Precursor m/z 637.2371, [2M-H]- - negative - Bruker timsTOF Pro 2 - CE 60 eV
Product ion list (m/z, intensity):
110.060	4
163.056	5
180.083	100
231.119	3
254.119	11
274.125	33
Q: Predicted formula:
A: C17H18FNO4
Q: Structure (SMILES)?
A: Cc1cc(CNC(=O)C(C)Cc2cccc(F)c2)oc1C(=O)O
